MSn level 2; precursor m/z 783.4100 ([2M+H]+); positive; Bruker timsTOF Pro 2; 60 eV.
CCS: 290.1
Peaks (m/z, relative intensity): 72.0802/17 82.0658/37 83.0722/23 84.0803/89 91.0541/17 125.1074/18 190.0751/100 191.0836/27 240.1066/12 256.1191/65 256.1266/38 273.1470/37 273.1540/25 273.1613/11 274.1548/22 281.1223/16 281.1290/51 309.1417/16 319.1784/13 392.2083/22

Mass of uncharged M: 391.2008
Any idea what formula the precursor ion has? C44H51N10O4+
What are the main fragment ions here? 256.1191 C13H14N5O+; 84.0803 C5H10N+; 82.0658 C5H8N+
Give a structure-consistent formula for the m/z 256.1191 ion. C13H14N5O+
Which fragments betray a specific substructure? 91.0541 = benzyl/tropylium; 84.0803 = tetrahydropyridinium (piperidine type)
Give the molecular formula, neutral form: C22H25N5O2
How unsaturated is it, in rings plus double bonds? 13
functional_groups: amide, secondary amine, benzene ring, piperidine
Best-matching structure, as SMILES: Cc1c(C(=O)Nc2ccc(OCc3ccccc3)cc2)nnn1C1CCNCC1
What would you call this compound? N-[4-(benzyloxy)phenyl]-5-methyl-1-(piperidin-4-yl)-1H-1,2,3-triazole-4-carboxamide
